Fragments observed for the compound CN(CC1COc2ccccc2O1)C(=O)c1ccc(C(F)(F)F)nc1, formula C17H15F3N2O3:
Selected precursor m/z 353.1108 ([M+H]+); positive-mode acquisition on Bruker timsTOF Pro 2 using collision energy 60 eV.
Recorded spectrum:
above 30% of base peak	146.0219 [C6H3F3N+]
5-30%	174.0175, 126.0158, 96.0254, 128.0313, 176.0325 [C7H5F3NO+], 156.0263
below 5%	91.0552, 103.0551, 77.0396, 229.0592 [C10H8F3N2O+], 121.0295, 164.0327, 75.0050, 147.0445 [C9H7O2+]
